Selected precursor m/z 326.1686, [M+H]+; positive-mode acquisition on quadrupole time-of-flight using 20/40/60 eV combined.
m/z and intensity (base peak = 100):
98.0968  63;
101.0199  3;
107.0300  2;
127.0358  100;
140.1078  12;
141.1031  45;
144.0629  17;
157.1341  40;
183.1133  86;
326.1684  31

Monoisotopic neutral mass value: 325.1602. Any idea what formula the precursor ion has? C16H22F2N3O2+. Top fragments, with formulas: 183.1133 C9H15N2O2+, 157.1341 C8H17N2O+, 141.1031 C7H13N2O+, 127.0358 C7H5F2+, 98.0968 C6H12N+. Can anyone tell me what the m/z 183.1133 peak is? C9H15N2O2+. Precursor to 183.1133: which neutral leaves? C7H7F2N. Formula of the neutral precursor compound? C16H21F2N3O2. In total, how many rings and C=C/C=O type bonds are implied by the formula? 7. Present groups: amide; urea; benzene ring; piperidine; aryl fluoride. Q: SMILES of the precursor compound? CC(=O)N1CCC(CNC(=O)NCc2cc(F)ccc2F)CC1.
